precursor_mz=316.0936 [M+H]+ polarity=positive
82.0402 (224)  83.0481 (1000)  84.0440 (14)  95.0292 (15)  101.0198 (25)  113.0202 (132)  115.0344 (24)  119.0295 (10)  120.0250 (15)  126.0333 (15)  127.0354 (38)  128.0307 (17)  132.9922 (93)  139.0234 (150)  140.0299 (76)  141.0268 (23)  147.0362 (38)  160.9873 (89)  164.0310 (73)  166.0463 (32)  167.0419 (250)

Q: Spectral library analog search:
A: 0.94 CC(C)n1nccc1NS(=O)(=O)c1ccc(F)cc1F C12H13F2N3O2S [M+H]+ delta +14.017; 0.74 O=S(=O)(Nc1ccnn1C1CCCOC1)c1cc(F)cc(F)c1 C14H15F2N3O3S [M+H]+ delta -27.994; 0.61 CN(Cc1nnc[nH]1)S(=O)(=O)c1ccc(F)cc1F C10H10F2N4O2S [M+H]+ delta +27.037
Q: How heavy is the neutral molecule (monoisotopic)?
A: 315.0853
Q: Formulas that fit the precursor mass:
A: C21H11F2N (+1.2 ppm), C13H15F2N3O2S (+3.2 ppm), C14H14N5O2P (-6.9 ppm); 52 CHNOPSFCl formulas within 10 ppm
Q: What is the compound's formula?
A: C13H15F2N3O2S
Q: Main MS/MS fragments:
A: 160.9873 C6H3F2OS+; 132.9922 C5H3F2S+; 113.0202 C6H3F2+; 82.0402 C3H4N3+
Q: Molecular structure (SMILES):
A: CCC(C)n1nccc1NS(=O)(=O)c1cccc(F)c1F
Q: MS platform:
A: Bruker timsTOF Pro 2
Q: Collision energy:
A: 60 eV
Q: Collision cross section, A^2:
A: 165.1
